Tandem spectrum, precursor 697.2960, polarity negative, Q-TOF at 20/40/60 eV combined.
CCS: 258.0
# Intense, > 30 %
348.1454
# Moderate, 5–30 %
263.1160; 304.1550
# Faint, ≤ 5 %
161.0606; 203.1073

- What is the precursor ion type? [2M-H]-
- Anyone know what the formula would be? C18H23NO6
- Give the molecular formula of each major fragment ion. 348.1454 C18H22NO6-, 304.1550 C17H22NO4-
- Which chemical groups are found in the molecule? carboxylic acid; lactam; methoxy; benzene ring
- Please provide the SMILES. COCCN1C(=O)CCC(C(=O)O)C1c1cccc2c1OCCCO2
